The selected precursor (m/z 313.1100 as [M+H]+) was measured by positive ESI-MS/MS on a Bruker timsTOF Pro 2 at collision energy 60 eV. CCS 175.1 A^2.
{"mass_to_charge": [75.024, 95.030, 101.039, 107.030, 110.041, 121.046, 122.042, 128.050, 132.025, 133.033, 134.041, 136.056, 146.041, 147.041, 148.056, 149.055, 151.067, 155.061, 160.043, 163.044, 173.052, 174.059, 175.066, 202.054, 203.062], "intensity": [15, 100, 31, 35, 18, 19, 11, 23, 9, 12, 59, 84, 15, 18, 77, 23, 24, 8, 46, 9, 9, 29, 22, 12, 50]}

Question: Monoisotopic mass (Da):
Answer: 312.1023
Question: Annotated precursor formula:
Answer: C16H14FN4O2+
Question: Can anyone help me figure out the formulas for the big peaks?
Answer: 203.062 C11H8FN2O+, 175.066 C10H8FN2+, 174.059 C10H7FN2+, 160.043 C9H5FN2+, 95.030 C6H4F+
Question: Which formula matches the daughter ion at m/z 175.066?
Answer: C10H8FN2+
Question: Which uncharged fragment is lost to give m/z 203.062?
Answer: C5H6N2O
Question: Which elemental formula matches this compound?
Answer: C16H13FN4O2
Question: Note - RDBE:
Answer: 12
Question: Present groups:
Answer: amide; phenol; benzene ring; pyridine; pyrazole; aryl fluoride
Question: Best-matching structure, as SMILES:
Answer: Cc1c(C(=O)Nc2cccnc2O)cnn1-c1ccc(F)cc1
Question: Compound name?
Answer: 1-(4-fluorophenyl)-N-(2-hydroxypyridin-3-yl)-5-methyl-1H-pyrazole-4-carboxamide
